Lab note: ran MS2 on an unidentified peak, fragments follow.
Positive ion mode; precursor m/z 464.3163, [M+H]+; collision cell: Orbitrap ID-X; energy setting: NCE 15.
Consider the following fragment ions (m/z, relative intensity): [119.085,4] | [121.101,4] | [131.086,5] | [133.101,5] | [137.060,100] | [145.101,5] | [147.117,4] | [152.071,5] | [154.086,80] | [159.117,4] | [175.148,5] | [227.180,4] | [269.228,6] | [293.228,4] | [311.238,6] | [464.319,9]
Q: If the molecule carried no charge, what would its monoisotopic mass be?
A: 463.3086
Q: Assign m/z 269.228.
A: C20H29+
Q: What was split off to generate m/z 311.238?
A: C8H11NO2
Q: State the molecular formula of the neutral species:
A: C30H41NO3
Q: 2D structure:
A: CCC=CCC=CCC=CCC=CCC=CCC=CCCC(=O)NCCc1ccc(O)c(O)c1
Q: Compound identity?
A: dopamine-C22:6
